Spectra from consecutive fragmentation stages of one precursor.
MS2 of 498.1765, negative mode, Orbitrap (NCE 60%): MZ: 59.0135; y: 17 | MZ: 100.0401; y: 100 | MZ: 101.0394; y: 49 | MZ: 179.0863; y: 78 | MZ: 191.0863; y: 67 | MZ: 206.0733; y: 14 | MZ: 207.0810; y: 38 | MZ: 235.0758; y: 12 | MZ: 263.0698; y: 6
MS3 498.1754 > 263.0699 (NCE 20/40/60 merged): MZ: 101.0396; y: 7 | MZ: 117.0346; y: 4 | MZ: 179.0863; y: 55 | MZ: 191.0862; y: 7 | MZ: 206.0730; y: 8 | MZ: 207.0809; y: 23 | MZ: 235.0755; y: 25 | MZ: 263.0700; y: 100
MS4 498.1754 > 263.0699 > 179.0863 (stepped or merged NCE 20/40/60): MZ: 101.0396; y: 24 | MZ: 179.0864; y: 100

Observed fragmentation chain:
C26H28NO9- -(C9H17NO6)-> C17H11O3- -(C3O3)-> C14H11-
- Fragmented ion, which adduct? [M-H]-
- Which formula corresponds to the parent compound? C26H29NO9
- Write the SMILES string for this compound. COCC1OC(OC2OC(=O)C(C(O)c3ccccc3)=C2c2ccccc2)C(NC(C)=O)C(O)C1O
